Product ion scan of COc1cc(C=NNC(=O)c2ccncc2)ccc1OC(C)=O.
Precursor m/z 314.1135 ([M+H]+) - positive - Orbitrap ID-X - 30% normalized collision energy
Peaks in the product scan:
Strong, above 30% of base peak:
272.1033
Medium, 5-30%:
80.0494, 121.0396, 123.0553, 150.0550, 314.1140
Weak, below 5%:
106.0287, 120.0557, 148.0506, 151.0502
